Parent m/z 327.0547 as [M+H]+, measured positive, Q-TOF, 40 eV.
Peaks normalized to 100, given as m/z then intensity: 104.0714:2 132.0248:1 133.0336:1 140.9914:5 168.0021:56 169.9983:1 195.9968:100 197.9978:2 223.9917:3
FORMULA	C14H12ClFN2O4
SMILES	O=C(c1cc(-c2cccc(Cl)c2F)no1)N1CC(O)C(O)C1
